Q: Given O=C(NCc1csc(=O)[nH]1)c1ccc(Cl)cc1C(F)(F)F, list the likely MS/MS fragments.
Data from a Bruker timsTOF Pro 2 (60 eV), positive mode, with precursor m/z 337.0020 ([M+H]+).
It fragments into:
s (over 30%): 178.988 [C7H3ClF3+] | m (5 to 30%): 70.030 135.995 144.019 163.993 206.983 | w (up to 5%): 114.002 143.011 [C7H2F3+]
CCS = 169.2
